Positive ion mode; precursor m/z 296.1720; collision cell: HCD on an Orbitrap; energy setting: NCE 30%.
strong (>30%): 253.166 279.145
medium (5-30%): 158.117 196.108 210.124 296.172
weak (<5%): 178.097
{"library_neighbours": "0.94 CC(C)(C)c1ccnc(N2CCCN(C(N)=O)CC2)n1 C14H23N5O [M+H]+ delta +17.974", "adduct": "[M+H]+", "formula": "C13H21N5O3", "smiles": "COCc1nc(OC)cc(N2CCCN(C(N)=O)CC2)n1"}
